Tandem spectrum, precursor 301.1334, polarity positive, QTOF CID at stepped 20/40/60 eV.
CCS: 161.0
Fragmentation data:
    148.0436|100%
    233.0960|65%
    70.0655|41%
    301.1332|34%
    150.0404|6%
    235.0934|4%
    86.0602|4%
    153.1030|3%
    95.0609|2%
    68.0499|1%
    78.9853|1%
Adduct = [M+H]+
Neutral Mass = 300.1256
Precursor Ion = C12H21N4O3S+
Formula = C12H20N4O3S
Smiles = CC(Cn1cccn1)NC(=O)C1CCCN1S(C)(=O)=O
Name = 1-methanesulfonyl-N-[1-(1H-pyrazol-1-yl)propan-2-yl]pyrrolidine-2-carboxamide
